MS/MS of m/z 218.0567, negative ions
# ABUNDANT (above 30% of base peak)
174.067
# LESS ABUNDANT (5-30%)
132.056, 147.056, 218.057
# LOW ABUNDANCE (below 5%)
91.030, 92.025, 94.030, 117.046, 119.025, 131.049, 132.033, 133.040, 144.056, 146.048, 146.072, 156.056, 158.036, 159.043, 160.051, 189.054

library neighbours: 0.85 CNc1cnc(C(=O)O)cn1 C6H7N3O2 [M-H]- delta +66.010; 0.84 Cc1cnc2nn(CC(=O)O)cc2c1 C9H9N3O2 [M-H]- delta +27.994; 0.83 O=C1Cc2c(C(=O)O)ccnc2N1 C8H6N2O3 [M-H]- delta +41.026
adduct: [M-H]-
candidate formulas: C7H13ClF3NO (+0.9 ppm), C10H9N3O3 (-1.9 ppm), C5H9F4N3O2 (+4.0 ppm); 6 CHNOPSFCl formulas within 5 ppm
formula: C10H9N3O3
fragments: 174.067 C9H8N3O-; 159.043 C8H5N3O-; 158.036 C8H4N3O-; 146.072 C8H8N3-; 132.056 C7H6N3-
smiles: Cn1cc(-n2cc(C(=O)O)ccc2=O)cn1
instrument: Orbitrap ID-X
collision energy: 20% (normalized)
